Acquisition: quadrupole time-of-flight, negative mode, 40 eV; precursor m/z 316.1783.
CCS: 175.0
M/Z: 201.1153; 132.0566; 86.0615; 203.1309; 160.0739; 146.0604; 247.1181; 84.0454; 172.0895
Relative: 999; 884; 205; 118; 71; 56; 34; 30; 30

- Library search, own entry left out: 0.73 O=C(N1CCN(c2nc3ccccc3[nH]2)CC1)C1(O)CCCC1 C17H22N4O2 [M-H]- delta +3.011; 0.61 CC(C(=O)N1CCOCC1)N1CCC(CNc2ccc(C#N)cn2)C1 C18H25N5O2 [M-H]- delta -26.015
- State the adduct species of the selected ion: [M-H]-
- exact_mass_neutral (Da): 317.1852
- Possible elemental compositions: C16H23N5O2 (+1.3 ppm), C11H26F3N5S (-1.7 ppm), C11H24ClN9 (+4.0 ppm), C11H23F4N5O (+5.4 ppm), C13H27N5O2S (-9.4 ppm); 15 CHNOPSFCl formulas within 10 ppm
- Molecular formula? C16H23N5O2
- Write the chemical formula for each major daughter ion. 203.1309 C11H15N4-; 201.1153 C11H13N4-; 132.0566 C7H6N3-; 86.0615 C4H8NO-; 84.0454 C4H6NO-
- Putative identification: 3-methyl-2-({1-methyl-1H-pyrazolo[3,4-b]pyridin-4-yl}amino)-1-(morpholin-4-yl)butan-1-one
- Structure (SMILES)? n1(C)ncc2c(NC(C(=O)N3CCOCC3)C(C)C)ccnc21
